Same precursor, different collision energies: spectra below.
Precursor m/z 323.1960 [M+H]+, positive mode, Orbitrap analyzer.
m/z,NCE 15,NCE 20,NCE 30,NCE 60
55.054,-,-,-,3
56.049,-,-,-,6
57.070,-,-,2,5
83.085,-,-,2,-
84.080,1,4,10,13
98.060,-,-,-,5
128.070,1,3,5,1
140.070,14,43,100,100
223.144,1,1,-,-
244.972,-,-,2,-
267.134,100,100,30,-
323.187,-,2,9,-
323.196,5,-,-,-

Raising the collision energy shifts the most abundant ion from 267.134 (C13H19N2O4+) to 140.070 (C7H10NO2+).
- Fragment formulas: 267.134 C13H19N2O4+; 140.070 C7H10NO2+; 84.080 C5H10N+
- Formula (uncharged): C17H26N2O4
- Inferred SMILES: C(=O)(OC(C)(C)C)N1CCC(Oc2cc(C)n(C)c(=O)c2)CC1
